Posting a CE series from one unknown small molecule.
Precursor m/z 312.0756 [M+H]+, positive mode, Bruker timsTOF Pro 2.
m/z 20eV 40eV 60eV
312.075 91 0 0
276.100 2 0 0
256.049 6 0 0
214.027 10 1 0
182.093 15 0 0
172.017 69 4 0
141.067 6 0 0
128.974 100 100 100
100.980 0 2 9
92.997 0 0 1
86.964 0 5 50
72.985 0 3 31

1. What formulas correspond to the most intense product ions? 214.027 C9H9ClNO3+, 182.093 C8H12N3O2+, 172.017 C7H7ClNO2+, 128.974 C5H2ClO2+, 72.985 C3H2Cl+
2. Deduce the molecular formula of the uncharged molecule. C13H14ClN3O4
3. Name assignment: 4-(2-chlorofuran-3-carbonyl)-2-(5-ethyl-1,3,4-oxadiazol-2-yl)morpholine
4. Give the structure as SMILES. CCc1nnc(C2CN(C(=O)c3ccoc3Cl)CCO2)o1
